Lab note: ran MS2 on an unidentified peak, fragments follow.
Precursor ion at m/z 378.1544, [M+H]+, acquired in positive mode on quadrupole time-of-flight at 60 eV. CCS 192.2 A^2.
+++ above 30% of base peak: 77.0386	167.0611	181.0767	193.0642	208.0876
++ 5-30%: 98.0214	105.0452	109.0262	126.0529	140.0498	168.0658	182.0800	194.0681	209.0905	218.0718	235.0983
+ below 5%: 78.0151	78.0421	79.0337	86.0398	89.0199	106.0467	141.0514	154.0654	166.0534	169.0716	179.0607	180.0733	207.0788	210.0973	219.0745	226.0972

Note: [M+H]+ assumed; M = 378.1544 - 1.0073 = 377.1471 Da.
Taking C18H18F3N5O from the 94 candidates at 10 ppm (+2.1 ppm error, RDBE 11).
Assign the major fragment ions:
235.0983 C14H11N4+, loss of C4H8F3NO
218.0718 C14H8N3+, loss of C4H11F3N2O
126.0529 C4H7F3N+, loss of C14H12N4O
109.0262 C4H4F3+, loss of C14H15N5O
98.0214 C2H3F3N+, loss of C16H16N4O
79.0337 C3H5F2+, loss of C15H14FN5O
77.0386 C6H5+, loss of C12H14F3N5O; phenyl
Fragmentation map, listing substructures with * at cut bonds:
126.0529 *C(CCN)C(F)(F)F
109.0262 *CCC(*)C(F)(F)F
98.0214 *NC(*)C(F)(F)F
77.0386 *c1ccccc1
Solution: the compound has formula C18H18F3N5O and SMILES Cc1nn(-c2ccccc2)c2nc(C(=O)NC(CCN)C(F)(F)F)ccc12.
